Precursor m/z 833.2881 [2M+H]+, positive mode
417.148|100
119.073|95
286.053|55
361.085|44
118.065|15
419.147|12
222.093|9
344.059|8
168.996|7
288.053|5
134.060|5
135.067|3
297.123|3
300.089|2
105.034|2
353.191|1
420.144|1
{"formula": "C21H24N2O5S", "smiles": "CC(C)(C)NC(=O)COC(=O)c1cccc(S(=O)(=O)N2CCc3ccccc32)c1", "instrument": "Bruker timsTOF Pro 2", "collision_energy": "stepped 20/40/60 eV", "ccs": "272.6"}
